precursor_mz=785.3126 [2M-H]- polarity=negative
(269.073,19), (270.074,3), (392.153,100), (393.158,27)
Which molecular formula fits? C21H20FN5O2. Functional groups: amide, urea, benzene ring, imidazole, aryl fluoride. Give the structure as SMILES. O=C(Nc1cccc(CNC(=O)N2CCn3cncc3C2)c1)c1cccc(F)c1. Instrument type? Bruker timsTOF Pro 2. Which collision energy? 40 eV. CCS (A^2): 264.9.
